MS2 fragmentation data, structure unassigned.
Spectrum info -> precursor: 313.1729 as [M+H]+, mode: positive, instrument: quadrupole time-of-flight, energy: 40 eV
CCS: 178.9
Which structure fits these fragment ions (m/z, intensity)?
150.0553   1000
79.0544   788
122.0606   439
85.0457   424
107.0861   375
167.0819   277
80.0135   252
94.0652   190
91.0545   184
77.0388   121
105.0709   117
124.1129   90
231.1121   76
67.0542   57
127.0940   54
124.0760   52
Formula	C16H22F2N2O2
Smiles	O=C(NCCC1CCC(F)(F)CC1)c1onc2c1CCCC2
Name	N-[2-(4,4-difluorocyclohexyl)ethyl]-4,5,6,7-tetrahydro-2,1-benzoxazole-3-carboxamide
